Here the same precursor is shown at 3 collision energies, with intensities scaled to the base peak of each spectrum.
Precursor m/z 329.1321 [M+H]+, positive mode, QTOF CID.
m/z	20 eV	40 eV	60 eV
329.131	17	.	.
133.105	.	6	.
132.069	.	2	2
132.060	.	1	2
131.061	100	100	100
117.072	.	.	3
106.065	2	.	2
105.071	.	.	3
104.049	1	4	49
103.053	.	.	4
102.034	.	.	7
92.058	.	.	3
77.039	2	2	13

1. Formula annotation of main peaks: 131.061 C8H7N2+; 104.049 C7H6N+; 77.039 C6H5+
2. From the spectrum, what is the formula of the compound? C18H20N2O2S
3. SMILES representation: CC(C)(C)c1ccc(S(=O)(=O)N(CC#N)c2ccccc2)cc1
